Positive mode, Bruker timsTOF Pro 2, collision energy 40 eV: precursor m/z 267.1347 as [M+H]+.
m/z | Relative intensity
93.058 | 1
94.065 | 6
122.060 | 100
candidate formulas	C13H24ClFS (+1.1 ppm), C13H18N2O4 (+2.9 ppm), C16H17F3 (-3.0 ppm), C11H23FN2S2 (-4.7 ppm), C10H22N2O4S (-9.8 ppm); 17 CHNOPSFCl formulas within 10 ppm
formula	C13H18N2O4
fragments	122.060 C7H8NO+, 94.065 C6H8N+
smiles	C(C(=O)O)C1COCCN1C(=O)c1ccc(C)n1C
